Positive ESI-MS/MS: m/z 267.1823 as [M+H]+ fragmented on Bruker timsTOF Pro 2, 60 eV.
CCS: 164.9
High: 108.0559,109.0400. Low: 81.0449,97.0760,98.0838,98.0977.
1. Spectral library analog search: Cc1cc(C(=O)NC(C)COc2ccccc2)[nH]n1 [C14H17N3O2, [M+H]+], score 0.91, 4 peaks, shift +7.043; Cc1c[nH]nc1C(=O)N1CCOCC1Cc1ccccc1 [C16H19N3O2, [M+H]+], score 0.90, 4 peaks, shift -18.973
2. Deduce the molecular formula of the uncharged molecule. C13H22N4O2
3. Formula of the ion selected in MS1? C13H23N4O2+
4. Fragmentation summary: 109.0400 C5H5N2O+; 108.0559 C5H6N3+; 97.0760 C5H9N2+
5. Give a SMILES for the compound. Cc1cc(C(=O)N2CCN(CC(C)O)CC2C)[nH]n1
